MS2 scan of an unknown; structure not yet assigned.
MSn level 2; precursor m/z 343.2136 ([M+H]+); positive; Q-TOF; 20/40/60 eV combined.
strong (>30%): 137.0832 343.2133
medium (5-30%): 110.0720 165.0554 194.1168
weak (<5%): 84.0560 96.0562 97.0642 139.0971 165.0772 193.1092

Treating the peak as [M+H]+ leaves a neutral of 343.2136 - 1.0073 = 342.2063 Da.
Accurate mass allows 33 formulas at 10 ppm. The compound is C19H26N4O2 (+2.2 ppm, 9 rings plus double bonds).
Can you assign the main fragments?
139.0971 C6H11N4+, loss of C13H16O2
137.0832 C6H9N4+, loss of C13H18O2
110.0720 C5H8N3+, loss of C14H19NO2
97.0642 C6H9O+, loss of C13H18N4O
Fragments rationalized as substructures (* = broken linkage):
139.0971 *N1CCn2c(C)nnc2C1
137.0832 *N1CCn2c(C)nnc2C1
So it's c1(C)ccc(C(C)C)cc1OC(C)C(=O)N1CCn2c(C)nnc2C1, which fits C19H26N4O2.
